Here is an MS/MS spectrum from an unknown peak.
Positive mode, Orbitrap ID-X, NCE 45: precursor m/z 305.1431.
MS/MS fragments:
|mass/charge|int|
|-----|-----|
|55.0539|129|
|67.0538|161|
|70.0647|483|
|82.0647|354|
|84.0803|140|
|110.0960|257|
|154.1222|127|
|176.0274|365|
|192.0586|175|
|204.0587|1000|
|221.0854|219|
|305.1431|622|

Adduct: [M+H]+
Neutral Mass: 304.1358
Formula: C15H20N4OS
Smiles: c1nc(NC2CCN(C3CCOCC3)C2)c2sccc2n1
